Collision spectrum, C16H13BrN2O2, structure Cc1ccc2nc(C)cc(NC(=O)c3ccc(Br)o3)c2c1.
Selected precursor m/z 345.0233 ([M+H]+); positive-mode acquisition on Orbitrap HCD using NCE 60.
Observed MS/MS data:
m/z = 116.9334; h = 3; id = C3H2Br+
m/z = 131.0729; h = 2
m/z = 171.9394; h = 3; id = C5H3BrNO+
m/z = 172.9234; h = 31; id = C5H2BrO2+
m/z = 173.1076; h = 4; id = C11H13N2+
m/z = 174.0913; h = 100
m/z = 199.0867; h = 6; id = C12H11N2O+
